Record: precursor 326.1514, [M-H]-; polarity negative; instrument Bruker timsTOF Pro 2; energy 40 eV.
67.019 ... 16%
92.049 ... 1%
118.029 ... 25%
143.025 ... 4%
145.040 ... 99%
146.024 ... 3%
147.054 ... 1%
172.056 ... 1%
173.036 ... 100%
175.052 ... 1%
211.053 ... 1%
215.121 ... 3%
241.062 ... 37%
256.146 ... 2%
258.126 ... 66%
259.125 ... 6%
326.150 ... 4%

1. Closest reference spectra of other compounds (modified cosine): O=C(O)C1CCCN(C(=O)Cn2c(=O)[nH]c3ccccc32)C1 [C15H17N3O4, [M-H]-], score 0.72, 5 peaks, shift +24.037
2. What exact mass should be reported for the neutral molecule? 327.1583
3. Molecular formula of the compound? C18H21N3O3
4. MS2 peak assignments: 258.126 C14H16N3O2-, 241.062 C13H9N2O3-, 173.036 C9H5N2O2-, 145.040 C8H5N2O-, 118.029 C7H4NO-
5. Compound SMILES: CC1CCN(C(=O)NCc2cccc(NC(=O)c3ccco3)c2)C1
